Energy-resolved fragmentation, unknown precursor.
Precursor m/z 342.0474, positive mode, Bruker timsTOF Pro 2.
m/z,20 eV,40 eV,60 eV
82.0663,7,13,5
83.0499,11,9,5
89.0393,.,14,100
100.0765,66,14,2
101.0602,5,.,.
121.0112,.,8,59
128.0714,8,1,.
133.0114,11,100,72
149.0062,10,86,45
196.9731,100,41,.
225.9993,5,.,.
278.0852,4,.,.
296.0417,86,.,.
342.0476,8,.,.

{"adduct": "[M+H]+", "fragments": "296.0417 C13H14NO3S2+; 196.9731 C8H5O2S2+; 133.0114 C8H5S+; 100.0765 C5H10NO+; 83.0499 C5H7O+; 82.0663 C5H8N+", "formula": "C14H15NO5S2", "smiles": "O=C(O)C(NS(=O)(=O)c1csc2ccccc12)C1CCOC1"}
